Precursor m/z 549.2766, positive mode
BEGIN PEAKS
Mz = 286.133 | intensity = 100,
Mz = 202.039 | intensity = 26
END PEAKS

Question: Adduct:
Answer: [2M+Na]+
Question: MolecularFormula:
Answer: C14H18FN3O
Question: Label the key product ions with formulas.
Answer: 286.133 C14H18FN3NaO+, 202.039 C8H6FN3NaO+
Question: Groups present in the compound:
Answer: amide, pyridine, imidazole, aryl fluoride
Question: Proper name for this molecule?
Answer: 3-fluoro-N-(3-methylpentan-3-yl)imidazo[1,2-a]pyridine-2-carboxamide
Question: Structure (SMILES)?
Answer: CCC(C)(CC)NC(=O)c1nc2ccccn2c1F
Question: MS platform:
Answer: Bruker timsTOF Pro 2
Question: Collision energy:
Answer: 60 eV
Question: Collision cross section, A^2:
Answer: 238.4
